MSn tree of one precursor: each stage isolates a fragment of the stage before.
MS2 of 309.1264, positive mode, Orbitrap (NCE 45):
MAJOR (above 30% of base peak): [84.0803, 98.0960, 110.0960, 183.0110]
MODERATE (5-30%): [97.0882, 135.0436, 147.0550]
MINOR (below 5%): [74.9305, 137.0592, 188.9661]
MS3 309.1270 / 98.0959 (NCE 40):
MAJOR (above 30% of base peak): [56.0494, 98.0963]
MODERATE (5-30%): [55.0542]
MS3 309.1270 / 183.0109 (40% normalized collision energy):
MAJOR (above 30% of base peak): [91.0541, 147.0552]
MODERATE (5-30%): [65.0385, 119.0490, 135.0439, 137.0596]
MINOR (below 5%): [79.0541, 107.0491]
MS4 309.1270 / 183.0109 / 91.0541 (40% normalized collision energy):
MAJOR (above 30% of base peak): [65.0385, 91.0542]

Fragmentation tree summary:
C15H21N2O3S+, minus C9H9NO3S gives C6H12N+
C15H21N2O3S+, minus C7H14N2 gives C8H7O3S+, minus CO3S gives C7H7+
- Determine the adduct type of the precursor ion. [M+H]+
- Which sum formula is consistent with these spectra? C15H20N2O3S
- Connectivity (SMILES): C1(N2CCCC2)CN(S(=O)(=O)c2ccc3c(c2)CCO3)C1
